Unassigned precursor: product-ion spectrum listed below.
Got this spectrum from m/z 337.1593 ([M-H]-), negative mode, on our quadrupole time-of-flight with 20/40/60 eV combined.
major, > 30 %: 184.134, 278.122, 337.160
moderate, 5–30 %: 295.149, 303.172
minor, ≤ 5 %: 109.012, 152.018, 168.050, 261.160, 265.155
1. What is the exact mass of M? 338.1664
2. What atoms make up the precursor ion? C17H25N2O3S-
3. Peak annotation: 295.149 C15H23N2O2S-; 278.122 C15H20NO2S-; 184.134 C10H18NO2-
4. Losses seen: C2H2O (ketene) to 295.149
5. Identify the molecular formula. C17H26N2O3S
6. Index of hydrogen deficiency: 6
7. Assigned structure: CC(=O)NC(CC(=O)NCC1CC(C)OC(C)C1)c1cccs1
8. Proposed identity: N-[(2,6-dimethyloxan-4-yl)methyl]-3-acetamido-3-(thiophen-2-yl)propanamide
